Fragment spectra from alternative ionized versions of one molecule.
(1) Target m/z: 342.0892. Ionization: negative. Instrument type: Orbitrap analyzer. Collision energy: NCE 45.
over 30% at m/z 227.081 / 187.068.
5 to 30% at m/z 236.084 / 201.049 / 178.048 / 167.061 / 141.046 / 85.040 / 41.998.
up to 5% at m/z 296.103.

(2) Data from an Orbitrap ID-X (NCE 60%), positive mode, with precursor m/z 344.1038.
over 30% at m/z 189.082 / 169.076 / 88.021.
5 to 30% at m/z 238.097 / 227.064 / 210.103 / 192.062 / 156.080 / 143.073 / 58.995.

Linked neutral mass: 343.0965 from 342.0892 as [M-H]-; 343.0965 from 344.1038 as [M+H]+
Q: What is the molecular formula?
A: C15H16F3N3OS
Q: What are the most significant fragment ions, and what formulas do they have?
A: from the [M+H]+ precursor, 189.082 C11H10FN2+; 169.076 C11H9N2+; 143.073 C10H9N+; 88.021 C3H6NS+; 58.995 C2H3S+
Q: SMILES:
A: C(F)(F)(F)c1[nH]c2ccccc2c1CCNC(=O)C1CSCN1
